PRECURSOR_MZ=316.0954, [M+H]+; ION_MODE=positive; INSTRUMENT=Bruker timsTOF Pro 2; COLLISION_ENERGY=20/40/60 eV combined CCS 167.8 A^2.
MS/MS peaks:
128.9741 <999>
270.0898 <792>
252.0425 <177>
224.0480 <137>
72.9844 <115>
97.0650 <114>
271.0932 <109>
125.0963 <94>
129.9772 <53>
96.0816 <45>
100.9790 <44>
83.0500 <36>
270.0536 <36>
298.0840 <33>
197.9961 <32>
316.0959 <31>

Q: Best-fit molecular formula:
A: C14H18ClNO5
Q: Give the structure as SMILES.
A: CCOC1CC(NC(=O)c2ccc(Cl)o2)(C(=O)O)C1(C)C
Q: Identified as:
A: 1-(5-chlorofuran-2-amido)-3-ethoxy-2,2-dimethylcyclobutane-1-carboxylic acid
